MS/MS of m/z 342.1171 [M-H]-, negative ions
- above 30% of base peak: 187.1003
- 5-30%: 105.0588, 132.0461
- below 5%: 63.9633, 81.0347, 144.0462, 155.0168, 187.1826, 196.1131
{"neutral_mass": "343.1242", "formula": "C19H21NO3S", "precursor_ion": "C19H20NO3S-", "fragments": "187.1003 C12H13NO-, 132.0461 C8H6NO-, 105.0588 C7H7N-", "smiles": "CC1CC1C(=O)Nc1cccc(CS(=O)(=O)Cc2ccccc2)c1", "instrument": "Bruker timsTOF Pro 2", "collision_energy": "40 eV", "ccs": "182.9"}
